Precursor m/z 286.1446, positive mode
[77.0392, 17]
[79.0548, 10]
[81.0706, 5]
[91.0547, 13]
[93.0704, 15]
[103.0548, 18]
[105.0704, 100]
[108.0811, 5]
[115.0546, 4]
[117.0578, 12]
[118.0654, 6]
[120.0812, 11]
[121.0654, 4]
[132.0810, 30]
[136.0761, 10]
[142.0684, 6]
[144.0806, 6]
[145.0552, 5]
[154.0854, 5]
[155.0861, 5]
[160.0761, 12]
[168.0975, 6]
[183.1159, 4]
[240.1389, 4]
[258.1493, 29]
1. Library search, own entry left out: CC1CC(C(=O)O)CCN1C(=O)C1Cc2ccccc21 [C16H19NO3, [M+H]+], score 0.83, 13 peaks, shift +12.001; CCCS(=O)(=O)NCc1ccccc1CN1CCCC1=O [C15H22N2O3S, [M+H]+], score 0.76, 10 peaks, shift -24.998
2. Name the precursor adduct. [M+H]+
3. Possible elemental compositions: C12H22F3NOS (-0.3 ppm), C17H19NO3 (+2.9 ppm), C12H20ClN5O (+5.9 ppm); 24 CHNOPSFCl formulas within 10 ppm
4. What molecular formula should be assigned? C17H19NO3
5. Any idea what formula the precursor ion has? C17H20NO3+
6. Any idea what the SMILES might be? O=C(O)C1CC12CCN(C(=O)C1Cc3ccccc31)CC2
7. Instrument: Bruker timsTOF Pro 2
8. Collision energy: 40 eV
